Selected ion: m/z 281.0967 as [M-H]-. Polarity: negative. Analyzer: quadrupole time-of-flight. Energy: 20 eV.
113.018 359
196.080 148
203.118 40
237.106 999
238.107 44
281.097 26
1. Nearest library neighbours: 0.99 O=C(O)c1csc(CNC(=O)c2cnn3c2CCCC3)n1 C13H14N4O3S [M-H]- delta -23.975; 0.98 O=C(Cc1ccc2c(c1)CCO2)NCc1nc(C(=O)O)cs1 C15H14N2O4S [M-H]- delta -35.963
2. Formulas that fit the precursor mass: C11H12F2N6O (-0.3 ppm), C13H18N2O3S (+0.6 ppm), C11H17F3N2OS (+9.2 ppm); 33 CHNOPSFCl formulas within 10 ppm
3. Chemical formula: C13H18N2O3S
4. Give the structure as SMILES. CC1CCCC(C(=O)NCc2nc(C(=O)O)cs2)C1
